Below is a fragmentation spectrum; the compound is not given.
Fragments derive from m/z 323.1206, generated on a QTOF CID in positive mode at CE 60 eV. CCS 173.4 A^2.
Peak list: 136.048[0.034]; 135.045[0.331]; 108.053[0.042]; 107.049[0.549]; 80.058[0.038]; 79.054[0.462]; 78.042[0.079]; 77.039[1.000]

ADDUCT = [M+H]+
NEUTRAL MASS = 322.1129
PRECURSOR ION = C16H17F2N2O3+
FRAGMENTS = 107.049 C7H7O+, 79.054 C6H7+, 77.039 C6H5+
DIAGNOSTIC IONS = 77.039 = phenyl
FORMULA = C16H16F2N2O3
RDBE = 9
GROUPS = amide, phenol, benzene ring, pyridine
SMILES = Cc1ccc(C(=O)NCc2cccc(OCC(F)F)n2)cc1O
